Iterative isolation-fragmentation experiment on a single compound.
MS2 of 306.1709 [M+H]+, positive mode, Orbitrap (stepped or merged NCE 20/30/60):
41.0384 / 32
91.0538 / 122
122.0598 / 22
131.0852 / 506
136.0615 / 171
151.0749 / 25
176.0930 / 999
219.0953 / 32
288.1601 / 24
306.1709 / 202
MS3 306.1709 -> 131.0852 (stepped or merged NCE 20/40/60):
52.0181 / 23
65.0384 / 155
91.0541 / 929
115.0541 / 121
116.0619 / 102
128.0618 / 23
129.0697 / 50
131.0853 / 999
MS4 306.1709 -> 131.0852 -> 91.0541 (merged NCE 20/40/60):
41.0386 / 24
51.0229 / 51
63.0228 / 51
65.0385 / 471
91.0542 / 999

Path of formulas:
C18H20N5+ -(C8H9N5)-> C10H11+ -(C3H4)-> C7H7+
Question: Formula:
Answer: C18H19N5
Question: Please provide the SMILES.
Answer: c1ccc2c(c1)CCCC2Nc1ncnc2c1ncn2C1CC1
